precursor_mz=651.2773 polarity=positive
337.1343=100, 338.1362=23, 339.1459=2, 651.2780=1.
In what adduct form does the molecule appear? [2M+Na]+. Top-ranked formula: C15H20F2N2O3. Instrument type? Bruker timsTOF Pro 2. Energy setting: 20 eV. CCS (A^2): 265.9.
